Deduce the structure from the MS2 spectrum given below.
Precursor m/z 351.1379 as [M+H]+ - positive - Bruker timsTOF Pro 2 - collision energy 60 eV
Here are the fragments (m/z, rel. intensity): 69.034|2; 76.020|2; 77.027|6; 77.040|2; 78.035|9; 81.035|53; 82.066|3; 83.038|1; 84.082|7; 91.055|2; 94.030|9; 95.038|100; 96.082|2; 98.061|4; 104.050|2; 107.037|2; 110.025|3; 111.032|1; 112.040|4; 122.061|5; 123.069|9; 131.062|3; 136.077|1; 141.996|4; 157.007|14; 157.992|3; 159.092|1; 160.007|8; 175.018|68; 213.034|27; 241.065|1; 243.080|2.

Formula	C17H22N2O4S
Smiles	C1(N(Cc2ccco2)S(=O)(=O)c2ccc(OCC)nc2)CCCC1
Name	N-cyclopentyl-6-ethoxy-N-[(furan-2-yl)methyl]pyridine-3-sulfonamide
